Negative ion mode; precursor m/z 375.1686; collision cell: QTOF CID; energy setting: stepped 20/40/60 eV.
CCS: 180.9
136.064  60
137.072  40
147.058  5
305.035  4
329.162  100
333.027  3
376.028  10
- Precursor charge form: [M+HCOO]-
- Formula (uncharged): C17H22N4O3
- Neutral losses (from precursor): CH2O2 (formic acid from the adduct) to 329.162
- Contained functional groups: amide, methoxy, pyridine, morpholine, pyrazole
- Any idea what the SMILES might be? COc1cc(C)cnc1C(=O)N1CCOCC1c1c(C)n[nH]c1C
- Can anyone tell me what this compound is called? 3-(3,5-dimethyl-1H-pyrazol-4-yl)-4-(3-methoxy-5-methylpyridine-2-carbonyl)morpholine
